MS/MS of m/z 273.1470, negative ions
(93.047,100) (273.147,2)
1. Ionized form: [M-H]-
2. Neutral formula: C13H18N6O
3. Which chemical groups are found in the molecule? urea; pyridine
4. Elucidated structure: CC(C)c1nnc(CNC(=O)Nc2cccnc2)n1C
5. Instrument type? Bruker timsTOF Pro 2
6. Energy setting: 20/40/60 eV combined
7. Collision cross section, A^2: 171.2
